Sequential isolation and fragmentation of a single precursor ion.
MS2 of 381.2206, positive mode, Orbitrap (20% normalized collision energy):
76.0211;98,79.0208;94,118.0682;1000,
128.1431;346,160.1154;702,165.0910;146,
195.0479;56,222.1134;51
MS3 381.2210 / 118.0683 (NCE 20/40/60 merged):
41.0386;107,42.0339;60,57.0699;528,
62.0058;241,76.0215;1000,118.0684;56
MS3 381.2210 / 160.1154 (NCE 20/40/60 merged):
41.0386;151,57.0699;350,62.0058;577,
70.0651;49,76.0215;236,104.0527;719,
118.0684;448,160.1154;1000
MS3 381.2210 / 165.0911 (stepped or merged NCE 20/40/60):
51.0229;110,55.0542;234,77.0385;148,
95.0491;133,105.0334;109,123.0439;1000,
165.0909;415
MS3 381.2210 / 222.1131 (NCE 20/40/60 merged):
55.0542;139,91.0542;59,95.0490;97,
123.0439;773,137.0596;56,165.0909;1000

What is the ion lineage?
C20H33N2O3S+, minus C15H21NO3 gives C5H12NS+
C20H33N2O3S+, minus C12H15NO3 gives C8H18NS+
C20H33N2O3S+, minus C10H20N2OS gives C10H13O2+
C20H33N2O3S+, minus C8H17NS gives C12H16NO3+
1. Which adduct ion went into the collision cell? [M+H]+
2. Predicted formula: C20H32N2O3S
3. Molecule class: Coumarans
4. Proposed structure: CCCCN(CCCC)SN(C)C(=O)Oc1cccc2c1OC(C)(C)C2
5. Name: Carbosulfan
